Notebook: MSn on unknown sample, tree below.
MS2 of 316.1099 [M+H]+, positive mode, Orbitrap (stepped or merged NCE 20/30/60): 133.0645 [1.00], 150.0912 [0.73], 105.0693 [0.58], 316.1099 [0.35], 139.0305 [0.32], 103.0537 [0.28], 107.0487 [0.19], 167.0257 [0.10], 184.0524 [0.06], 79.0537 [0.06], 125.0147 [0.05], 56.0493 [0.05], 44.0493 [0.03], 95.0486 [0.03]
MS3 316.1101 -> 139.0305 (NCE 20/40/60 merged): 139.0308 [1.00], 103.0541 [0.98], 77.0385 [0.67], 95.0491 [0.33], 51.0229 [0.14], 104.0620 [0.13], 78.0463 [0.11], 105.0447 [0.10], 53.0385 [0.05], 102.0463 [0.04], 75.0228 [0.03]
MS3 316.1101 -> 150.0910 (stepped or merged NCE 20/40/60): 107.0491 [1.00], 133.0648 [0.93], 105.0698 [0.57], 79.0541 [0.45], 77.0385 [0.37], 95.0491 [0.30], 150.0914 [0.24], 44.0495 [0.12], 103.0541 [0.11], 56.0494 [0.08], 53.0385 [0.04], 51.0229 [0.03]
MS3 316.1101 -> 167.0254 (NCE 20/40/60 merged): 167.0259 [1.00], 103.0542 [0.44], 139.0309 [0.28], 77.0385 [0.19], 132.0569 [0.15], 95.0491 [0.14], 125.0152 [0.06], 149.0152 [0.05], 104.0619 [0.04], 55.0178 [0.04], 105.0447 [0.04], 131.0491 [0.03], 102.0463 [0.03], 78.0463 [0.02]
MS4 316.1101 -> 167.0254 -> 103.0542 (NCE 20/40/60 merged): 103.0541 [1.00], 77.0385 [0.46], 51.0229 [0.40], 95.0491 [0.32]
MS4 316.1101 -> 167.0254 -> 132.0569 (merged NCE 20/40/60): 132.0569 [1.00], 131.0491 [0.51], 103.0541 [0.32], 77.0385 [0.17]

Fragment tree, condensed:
C18H19ClNO2+ -(C10H11NO2)-> C8H8Cl+
C18H19ClNO2+ -(C9H7ClO)-> C9H12NO+
C18H19ClNO2+ -(C9H11NO)-> C9H8ClO+ -(CHClO)-> C8H7+
C18H19ClNO2+ -(C9H11NO)-> C9H8ClO+ -(Cl)-> C9H8O+
Question: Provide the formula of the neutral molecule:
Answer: C18H18ClNO2
Question: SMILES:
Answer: O=C(CCc1cccc(Cl)c1)NCC1COc2ccccc21
